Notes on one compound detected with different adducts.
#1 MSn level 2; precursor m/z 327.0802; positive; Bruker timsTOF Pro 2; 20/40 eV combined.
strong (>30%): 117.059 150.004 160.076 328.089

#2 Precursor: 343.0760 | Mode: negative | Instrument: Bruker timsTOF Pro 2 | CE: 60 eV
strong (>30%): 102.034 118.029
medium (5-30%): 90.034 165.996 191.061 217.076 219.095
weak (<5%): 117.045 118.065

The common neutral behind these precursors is 344.0835 from 327.0802 as [M+H-H2O]+, 344.0833 from 343.0760 as [M-H]-.
Q: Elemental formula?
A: C17H16N2O4S
Q: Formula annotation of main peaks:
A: from the [M+H-H2O]+ precursor, 160.076 C10H10NO+
Q: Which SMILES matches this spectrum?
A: N#Cc1ccc(S(=O)(=O)Nc2ccc(CCCC(=O)O)cc2)cc1
